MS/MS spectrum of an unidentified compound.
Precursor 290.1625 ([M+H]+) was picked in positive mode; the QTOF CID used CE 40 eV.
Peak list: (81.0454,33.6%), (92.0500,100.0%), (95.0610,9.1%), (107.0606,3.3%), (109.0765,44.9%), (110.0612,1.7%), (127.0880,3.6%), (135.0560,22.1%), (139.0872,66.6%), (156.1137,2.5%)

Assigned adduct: [M+H]+. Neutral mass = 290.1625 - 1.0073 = 289.1552 Da.
Mass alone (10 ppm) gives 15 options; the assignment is C14H19N5O2, error +4.7 ppm, RDBE 8.
Main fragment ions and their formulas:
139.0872 C7H11N2O+, loss of C7H9N3O
135.0560 C7H7N2O+, loss of C7H13N3O
109.0765 C6H9N2+, loss of C8H11N3O2
92.0500 C6H6N+, loss of C8H14N4O2
81.0454 C4H5N2+, loss of C10H15N3O2
Cleaved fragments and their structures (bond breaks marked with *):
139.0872 *Cc1cnn(CCOC)c1
135.0560 *C(=O)NCc1ccccn1
109.0765 *NCc1ccccn1
92.0500 *Cc1ccccn1
Correct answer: COCCn1cc(CNC(=O)NCc2ccccn2)cn1 with formula C14H19N5O2
